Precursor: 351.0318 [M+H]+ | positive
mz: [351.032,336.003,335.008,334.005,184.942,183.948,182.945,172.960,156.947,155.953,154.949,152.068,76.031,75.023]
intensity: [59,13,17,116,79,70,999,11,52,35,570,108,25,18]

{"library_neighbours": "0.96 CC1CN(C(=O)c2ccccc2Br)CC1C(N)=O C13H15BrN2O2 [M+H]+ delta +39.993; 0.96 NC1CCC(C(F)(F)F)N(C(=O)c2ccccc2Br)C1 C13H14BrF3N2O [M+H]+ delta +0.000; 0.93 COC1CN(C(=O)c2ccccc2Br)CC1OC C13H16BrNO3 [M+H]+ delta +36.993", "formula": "C13H14BrF3N2O", "fragments": "334.005 C13H12BrF3NO+; 182.945 C7H4BrO+; 154.949 C6H4Br+", "rdbe": "6", "groups": "amide, primary amine, benzene ring, piperidine, trifluoromethyl, aryl bromide", "smiles": "NC1CCC(C(F)(F)F)N(C(=O)c2cccc(Br)c2)C1", "name": "1-(3-bromobenzoyl)-6-(trifluoromethyl)piperidin-3-amine", "instrument": "Bruker timsTOF Pro 2", "collision_energy": "20/40/60 eV combined", "ccs": "168.7"}
